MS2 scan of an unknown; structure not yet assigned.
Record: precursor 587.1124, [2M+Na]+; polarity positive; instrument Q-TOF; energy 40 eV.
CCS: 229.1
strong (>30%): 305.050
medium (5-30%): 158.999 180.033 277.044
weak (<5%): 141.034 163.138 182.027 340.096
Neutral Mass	282.0609
Fragments	305.050 C11H14N4NaOS2+, 141.034 C5H10NaOS+
Formula	C11H14N4OS2
Smiles	c1csc(Cn2nnnc2SCC2CCCO2)c1
